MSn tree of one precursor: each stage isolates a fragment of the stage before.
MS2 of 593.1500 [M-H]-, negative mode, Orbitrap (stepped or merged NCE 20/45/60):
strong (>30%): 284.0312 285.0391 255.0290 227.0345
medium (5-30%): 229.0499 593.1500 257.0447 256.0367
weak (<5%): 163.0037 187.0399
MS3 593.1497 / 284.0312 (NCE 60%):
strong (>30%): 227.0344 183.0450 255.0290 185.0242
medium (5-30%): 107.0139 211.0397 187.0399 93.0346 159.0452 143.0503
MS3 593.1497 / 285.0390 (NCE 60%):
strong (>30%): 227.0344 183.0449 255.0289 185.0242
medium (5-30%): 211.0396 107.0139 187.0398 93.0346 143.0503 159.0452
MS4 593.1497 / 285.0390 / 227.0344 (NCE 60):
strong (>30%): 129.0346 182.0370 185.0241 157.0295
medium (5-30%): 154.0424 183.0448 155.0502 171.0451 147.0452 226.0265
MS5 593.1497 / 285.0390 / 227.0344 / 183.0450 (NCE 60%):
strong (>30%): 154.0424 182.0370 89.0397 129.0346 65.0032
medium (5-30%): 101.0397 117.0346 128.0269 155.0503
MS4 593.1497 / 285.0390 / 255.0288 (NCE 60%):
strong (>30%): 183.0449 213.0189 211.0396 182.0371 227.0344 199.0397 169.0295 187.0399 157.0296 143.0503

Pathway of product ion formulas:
C27H29O15-, minus C12H21O9 gives C15H8O6-
C27H29O15-, minus C12H20O9 gives C15H9O6-, minus C2H2O2 gives C13H7O4-, minus CO2 gives C12H7O2-
C27H29O15-, minus C12H20O9 gives C15H9O6-, minus CH2O gives C14H7O5-
{"formula": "C27H30O15", "name": "3''-O-L-Rhamnopyranosylastragalin", "smiles": "CC1OC(OC2C(O)C(CO)OC(Oc3c(-c4ccc(O)cc4)oc4cc(O)cc(O)c4c3=O)C2O)C(O)C(O)C1O"}
